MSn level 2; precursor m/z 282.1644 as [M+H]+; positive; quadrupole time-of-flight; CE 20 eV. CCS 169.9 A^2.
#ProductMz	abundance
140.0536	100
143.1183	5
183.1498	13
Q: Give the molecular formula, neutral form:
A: C14H23N3OS
Q: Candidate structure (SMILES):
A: Cc1cnc(C(C)(C)NCC(=O)NC2CCCC2)s1
